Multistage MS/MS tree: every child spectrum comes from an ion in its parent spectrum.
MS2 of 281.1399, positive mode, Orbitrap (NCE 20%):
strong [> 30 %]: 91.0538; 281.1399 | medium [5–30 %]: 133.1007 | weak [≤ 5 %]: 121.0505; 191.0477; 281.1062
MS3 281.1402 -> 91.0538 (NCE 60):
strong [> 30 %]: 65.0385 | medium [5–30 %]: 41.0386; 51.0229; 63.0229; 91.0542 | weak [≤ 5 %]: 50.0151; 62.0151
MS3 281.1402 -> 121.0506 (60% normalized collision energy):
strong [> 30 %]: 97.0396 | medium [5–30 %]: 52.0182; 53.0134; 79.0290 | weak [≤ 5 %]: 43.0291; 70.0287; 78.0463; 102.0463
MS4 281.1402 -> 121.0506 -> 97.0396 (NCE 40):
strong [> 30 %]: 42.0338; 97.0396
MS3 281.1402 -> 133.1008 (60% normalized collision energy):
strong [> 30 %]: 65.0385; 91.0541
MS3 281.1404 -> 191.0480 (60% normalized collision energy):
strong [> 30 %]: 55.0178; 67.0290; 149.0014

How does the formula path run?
C16H17N4O+ -(C9H10N4O)-> C7H7+
C16H17N4O+ -(C11H12O)-> C5H5N4+
C16H17N4O+ -(C6H4N4O)-> C10H13+
adduct	[M+H]+
formula	C16H16N4O
smiles	CCC(Cc1ccccc1)c1nc(-c2ncccn2)no1
